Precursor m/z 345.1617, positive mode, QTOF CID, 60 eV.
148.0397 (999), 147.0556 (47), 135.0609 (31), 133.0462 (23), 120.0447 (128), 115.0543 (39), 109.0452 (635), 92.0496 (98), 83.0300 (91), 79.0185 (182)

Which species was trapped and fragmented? [M+H]+
Monoisotopic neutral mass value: 344.1536
Formula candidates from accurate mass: C10H24N4O9 (+0.3 ppm), C19H21FN2O3 (+2.3 ppm), C12H26F2N4OS2 (+8.2 ppm); 62 CHNOPSFCl formulas within 10 ppm
Q: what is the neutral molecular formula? C19H21FN2O3
Which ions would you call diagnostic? 109.0452 = fluorobenzyl
Propose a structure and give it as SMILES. CCOC(=O)c1[nH]c(C)c(C(=O)N2CC(c3cccc(F)c3)C2)c1C
